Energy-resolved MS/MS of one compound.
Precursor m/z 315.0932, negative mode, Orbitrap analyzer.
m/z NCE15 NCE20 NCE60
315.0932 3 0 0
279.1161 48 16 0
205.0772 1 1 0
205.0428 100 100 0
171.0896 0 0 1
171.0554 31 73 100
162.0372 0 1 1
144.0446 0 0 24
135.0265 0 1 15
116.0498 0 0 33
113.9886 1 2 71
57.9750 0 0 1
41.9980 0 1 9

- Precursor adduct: [M+Cl]-
- Main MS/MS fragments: 279.1161 C14H19N2O2S-; 144.0446 C9H6NO-; 116.0498 C8H6N-; 113.9886 C3H2N2OS-
- Which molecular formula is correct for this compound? C14H20N2O2S
- SMILES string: CC(C)(C)OC(=O)NC(Cc1ccccc1)C(N)=S
